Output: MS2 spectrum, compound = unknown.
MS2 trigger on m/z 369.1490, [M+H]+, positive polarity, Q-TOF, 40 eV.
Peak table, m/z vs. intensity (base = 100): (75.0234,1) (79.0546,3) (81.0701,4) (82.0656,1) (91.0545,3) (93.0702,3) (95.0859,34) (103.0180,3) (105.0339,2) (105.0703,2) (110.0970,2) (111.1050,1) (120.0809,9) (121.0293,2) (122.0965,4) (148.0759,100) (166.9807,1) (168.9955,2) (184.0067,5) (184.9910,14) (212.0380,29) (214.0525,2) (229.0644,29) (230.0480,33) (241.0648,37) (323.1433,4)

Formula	C17H24N2O5S
Groups	carboxylic acid, amide, sulfonamide, benzene ring
Smiles	CN(C)C(=O)c1cccc(S(=O)(=O)NCC2CCC(C(=O)O)CC2)c1
